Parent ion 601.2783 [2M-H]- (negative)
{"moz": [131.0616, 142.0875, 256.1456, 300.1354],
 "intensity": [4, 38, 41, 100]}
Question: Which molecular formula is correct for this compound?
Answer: C16H19N3O3
Question: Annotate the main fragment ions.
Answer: 300.1354 C16H18N3O3-, 256.1456 C15H18N3O-, 142.0875 C7H12NO2-
Question: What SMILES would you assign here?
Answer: CC1C(C(=O)O)CCCN1C(=O)Cn1ncc2ccccc21
Question: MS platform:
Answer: Bruker timsTOF Pro 2
Question: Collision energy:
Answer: 40 eV
Question: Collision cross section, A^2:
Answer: 241.6
